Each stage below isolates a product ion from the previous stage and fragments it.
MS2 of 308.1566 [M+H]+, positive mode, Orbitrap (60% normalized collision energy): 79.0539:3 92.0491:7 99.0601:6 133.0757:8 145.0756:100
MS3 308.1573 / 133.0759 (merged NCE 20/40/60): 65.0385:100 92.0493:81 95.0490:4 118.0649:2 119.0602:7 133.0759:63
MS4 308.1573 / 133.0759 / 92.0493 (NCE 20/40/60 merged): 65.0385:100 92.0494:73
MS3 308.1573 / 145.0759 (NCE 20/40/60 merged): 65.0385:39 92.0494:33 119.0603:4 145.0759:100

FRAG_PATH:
C16H20F2N3O+, minus C8H11F2NO gives C8H9N2+, minus C2H3N gives C6H6N+
C16H20F2N3O+, minus C7H11F2NO gives C9H9N2+
{"formula": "C16H19F2N3O", "smiles": "O=C(NCCc1nc2ccccc2[nH]1)C1CCCC(F)(F)C1"}
